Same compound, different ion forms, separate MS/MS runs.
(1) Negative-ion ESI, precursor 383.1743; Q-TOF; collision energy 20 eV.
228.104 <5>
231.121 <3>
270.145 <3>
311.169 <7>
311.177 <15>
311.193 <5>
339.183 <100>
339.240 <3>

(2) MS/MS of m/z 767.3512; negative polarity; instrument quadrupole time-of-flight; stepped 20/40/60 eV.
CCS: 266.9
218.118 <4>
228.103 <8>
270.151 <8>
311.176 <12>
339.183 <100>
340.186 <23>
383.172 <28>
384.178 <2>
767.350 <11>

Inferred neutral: 384.1816 from 383.1743 as [M-H]-; 384.1792 from 767.3512 as [2M-H]-
Q: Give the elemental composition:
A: C20H24N4O4
Q: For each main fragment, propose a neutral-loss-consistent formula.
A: from the [2M-H]- precursor, 383.172 C20H23N4O4-; 339.183 C19H23N4O2-; 270.151 C17H20NO2-; 228.103 C14H14NO2-; 218.118 C13H16NO2-
Q: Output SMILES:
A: O=C(O)c1cn(C2CCCN(C(=O)c3ccc(C4CCOCC4)cc3)C2)nn1
Q: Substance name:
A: 1-{1-[4-(oxan-4-yl)benzoyl]piperidin-3-yl}-1H-1,2,3-triazole-4-carboxylic acid
